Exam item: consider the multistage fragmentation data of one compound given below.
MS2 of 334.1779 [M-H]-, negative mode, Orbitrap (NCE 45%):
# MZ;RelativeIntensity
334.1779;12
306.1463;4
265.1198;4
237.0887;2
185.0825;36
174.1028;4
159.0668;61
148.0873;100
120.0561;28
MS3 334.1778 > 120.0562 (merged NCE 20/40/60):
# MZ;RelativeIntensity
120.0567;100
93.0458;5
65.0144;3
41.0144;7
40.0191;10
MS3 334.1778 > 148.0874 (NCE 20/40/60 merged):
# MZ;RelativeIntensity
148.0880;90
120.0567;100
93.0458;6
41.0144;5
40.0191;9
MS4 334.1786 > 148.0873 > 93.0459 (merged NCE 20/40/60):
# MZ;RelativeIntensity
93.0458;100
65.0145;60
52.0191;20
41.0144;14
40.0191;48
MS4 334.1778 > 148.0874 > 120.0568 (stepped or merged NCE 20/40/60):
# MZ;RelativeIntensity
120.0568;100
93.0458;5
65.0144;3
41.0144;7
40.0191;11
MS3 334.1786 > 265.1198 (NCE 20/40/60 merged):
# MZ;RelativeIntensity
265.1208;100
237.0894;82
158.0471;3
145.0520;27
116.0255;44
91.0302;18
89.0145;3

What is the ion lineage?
C18H20N7- -(C12H14N4)-> C6H6N3-
C18H20N7- -(C10H10N4)-> C8H10N3- -(C3H5N)-> C5H5N2-
C18H20N7- -(C10H10N4)-> C8H10N3- -(C2H4)-> C6H6N3-
C18H20N7- -(C4H7N)-> C14H13N6-
Molecular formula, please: C18H21N7
Structure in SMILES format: c1nc(C2CCC2)cc(N2CCN(c3ncnc4cc[nH]c34)CC2)n1
